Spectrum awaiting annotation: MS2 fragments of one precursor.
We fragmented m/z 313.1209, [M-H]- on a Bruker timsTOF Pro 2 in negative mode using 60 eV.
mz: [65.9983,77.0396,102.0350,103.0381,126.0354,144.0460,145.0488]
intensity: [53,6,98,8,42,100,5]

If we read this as [M-H]-, the neutral should be 313.1209 + 1.0073 = 314.1282 Da.
Mass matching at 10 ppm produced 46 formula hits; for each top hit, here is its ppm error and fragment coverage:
C10H18N8O2S +2.7 ppm, 100%
C17H18N2O4 +4.8 ppm, 100%
C12H16F2N6O2 -6.7 ppm, 100%
Tied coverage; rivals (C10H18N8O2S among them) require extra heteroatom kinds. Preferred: C17H18N2O4, +4.8 ppm, RDBE 10.
Annotated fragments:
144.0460 C9H6NO-, loss of C8H11NO3
126.0354 C9H4N-, loss of C8H13NO4
77.0396 C6H5-, loss of C11H12N2O4
65.9983 C3NO-, loss of C14H17NO3
Q: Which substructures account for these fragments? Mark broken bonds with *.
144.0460 *c1cc(-c2ccccc2)on1
77.0396 *c1ccccc1
65.9983 *c1cc(*)on1
Output: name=2-[1-(5-phenyl-1,2-oxazole-3-carbonyl)piperidin-3-yl]acetic acid; formula=C17H18N2O4; smiles=O=C(O)CC1CCCN(C(=O)c2cc(-c3ccccc3)on2)C1
